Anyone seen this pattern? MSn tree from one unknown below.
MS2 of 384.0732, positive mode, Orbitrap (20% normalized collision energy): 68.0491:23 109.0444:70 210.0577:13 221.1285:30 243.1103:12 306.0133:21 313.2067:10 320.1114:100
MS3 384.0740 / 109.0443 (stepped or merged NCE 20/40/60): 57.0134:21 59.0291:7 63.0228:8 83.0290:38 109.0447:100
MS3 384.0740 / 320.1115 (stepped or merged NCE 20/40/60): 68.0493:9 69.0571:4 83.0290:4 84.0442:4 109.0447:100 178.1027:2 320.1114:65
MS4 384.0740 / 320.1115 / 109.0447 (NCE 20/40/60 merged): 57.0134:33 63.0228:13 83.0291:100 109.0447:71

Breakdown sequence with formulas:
C17H19FNO4S2+, minus C10H13NO4S2 gives C7H6F+
ADDUCT: [M+H]+
FORMULA: C17H18FNO4S2
SMILES: O=S(=O)(c1ccccc1)C1CCN(S(=O)(=O)Cc2cccc(F)c2)C1
